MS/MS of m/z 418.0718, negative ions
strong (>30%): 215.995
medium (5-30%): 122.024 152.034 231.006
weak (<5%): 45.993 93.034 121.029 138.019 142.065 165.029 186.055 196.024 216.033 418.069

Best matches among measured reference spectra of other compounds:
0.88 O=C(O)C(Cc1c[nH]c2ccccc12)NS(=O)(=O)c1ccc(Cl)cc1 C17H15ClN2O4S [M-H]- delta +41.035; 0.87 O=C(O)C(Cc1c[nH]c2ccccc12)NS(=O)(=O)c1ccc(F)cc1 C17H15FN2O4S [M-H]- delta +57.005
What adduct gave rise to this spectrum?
[M-H]-
Neutral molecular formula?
C18H17N3O7S
Identify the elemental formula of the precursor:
C18H16N3O7S-
What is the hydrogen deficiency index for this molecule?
12
Report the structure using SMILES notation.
COc1ccc(S(=O)(=O)NC(Cc2c[nH]c3ccccc23)C(=O)O)cc1[N+](=O)[O-]
Instrument:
Orbitrap ID-X
CE:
NCE 30%
